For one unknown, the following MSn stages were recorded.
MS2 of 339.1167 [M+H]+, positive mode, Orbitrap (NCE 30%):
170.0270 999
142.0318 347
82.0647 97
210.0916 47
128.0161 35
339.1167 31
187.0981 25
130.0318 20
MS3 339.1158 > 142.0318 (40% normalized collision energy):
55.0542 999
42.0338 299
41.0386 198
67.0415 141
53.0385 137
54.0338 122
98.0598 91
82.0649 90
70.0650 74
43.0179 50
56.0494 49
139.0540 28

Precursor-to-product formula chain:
C19H19N2O2S+ -(C13H11NO)-> C6H8NOS+
Give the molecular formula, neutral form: C19H18N2O2S. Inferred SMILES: Cc1nc(SCC(=O)N(c2ccccc2)c2ccccc2)oc1C.
